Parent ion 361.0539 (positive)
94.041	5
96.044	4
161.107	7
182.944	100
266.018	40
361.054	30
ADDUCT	[M+H]+
FORMULA	C17H17BrN2O2
FRAGMENTS	266.018 C12H13BrNO+; 182.944 C7H4BrO+; 161.107 C10H13N2+; 96.044 C5H6NO+; 94.041 C6H6O+
GROUPS	amide, benzene ring, pyridine, pyrrolidine, aryl bromide
SMILES	O=C(c1ccccc1Br)N1CCC(COc2ccccn2)C1
INSTRUMENT	Orbitrap ID-X
COLLISION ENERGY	stepped or merged NCE 20/30/60
